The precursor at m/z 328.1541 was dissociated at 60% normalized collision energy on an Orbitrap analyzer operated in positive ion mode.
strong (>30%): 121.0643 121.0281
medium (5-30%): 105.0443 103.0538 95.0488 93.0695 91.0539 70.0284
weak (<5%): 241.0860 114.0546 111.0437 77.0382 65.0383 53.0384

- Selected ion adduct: [M+H]+
- Possible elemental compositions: C19H21NO4 (-0.7 ppm), C14H22ClN5O2 (+1.9 ppm), C13H27Cl2N3O2 (-3.7 ppm), C12H18FN7O3 (+4.0 ppm); 22 CHNOPSFCl formulas within 5 ppm
- What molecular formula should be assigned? C19H21NO4
- Give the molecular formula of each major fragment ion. 121.0643 C8H9O+; 121.0281 C7H5O2+; 103.0538 C8H7+; 95.0488 C6H7O+; 93.0695 C7H9+; 91.0539 C7H7+; 70.0284 C3H4NO+
- Substructure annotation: amide, benzene ring, morpholine
- SMILES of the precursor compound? O=C(c1ccc(OCCOc2ccccc2)cc1)N1CCOCC1
